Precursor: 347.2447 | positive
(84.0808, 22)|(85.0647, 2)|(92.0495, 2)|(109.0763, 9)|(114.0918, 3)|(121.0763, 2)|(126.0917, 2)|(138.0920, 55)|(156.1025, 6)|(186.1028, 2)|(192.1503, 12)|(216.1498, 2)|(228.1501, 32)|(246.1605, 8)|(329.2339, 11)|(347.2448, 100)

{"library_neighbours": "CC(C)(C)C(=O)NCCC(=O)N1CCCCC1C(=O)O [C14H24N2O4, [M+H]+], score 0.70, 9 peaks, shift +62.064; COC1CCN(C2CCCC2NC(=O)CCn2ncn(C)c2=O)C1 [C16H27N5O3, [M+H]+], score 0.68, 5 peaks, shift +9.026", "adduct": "[M+H]+", "candidate_formulas": "C19H30N4O2 (+1.6 ppm), C9H28F2N10O2 (+2.7 ppm), C14H31ClN8 (+4.1 ppm), C15H26N10 (+9.3 ppm); 17 CHNOPSFCl formulas within 10 ppm", "formula": "C19H30N4O2", "fragments": "228.1501 C14H18N3+, 138.0920 C8H12NO+, 84.0808 C5H10N+", "smiles": "Cc1cccc(NCC2CCCN2C(=O)CCNC(=O)C(C)(C)C)n1", "instrument": "Bruker timsTOF Pro 2", "collision_energy": "20/40/60 eV combined", "ccs": "181.4"}
